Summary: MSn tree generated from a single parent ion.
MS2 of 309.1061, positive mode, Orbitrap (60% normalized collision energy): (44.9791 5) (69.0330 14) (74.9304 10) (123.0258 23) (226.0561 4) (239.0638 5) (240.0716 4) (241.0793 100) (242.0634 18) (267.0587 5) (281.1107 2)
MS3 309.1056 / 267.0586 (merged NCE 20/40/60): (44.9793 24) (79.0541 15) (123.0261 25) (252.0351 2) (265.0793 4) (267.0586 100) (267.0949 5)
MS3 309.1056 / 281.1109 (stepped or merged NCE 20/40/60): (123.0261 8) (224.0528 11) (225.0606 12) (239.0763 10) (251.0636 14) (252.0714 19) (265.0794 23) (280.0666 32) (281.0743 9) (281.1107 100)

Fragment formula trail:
C18H17N2OS+, minus C3H6 gives C15H11N2OS+
C18H17N2OS+, minus CO gives C17H17N2S+
ADDUCT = [M+H]+
FORMULA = C18H16N2OS
SMILES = Cc1ccc2sc(-c3ccc(NC(=O)C4CC4)cc3)nc2c1
